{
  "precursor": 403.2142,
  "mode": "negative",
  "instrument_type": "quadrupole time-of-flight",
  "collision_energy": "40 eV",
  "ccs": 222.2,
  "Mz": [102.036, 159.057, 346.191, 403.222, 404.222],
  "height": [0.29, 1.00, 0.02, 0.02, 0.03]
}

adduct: [M-H]-
candidate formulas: C24H28N4O2 (+0.6 ppm), C16H32F4N4OS (-4.5 ppm), C12H34FN8O2PS (-8.0 ppm), C22H38Cl2O2 (-8.4 ppm), C21H31F3O4 (+10.0 ppm); 78 CHNOPSFCl formulas within 10 ppm
formula: C24H28N4O2
smiles: Cc1nnc(-c2ccc(C(=O)NCc3ccc(CN4CCCCCC4)cc3)cc2)o1
name: N-({4-[(azepan-1-yl)methyl]phenyl}methyl)-4-(5-methyl-1,3,4-oxadiazol-2-yl)benzamide
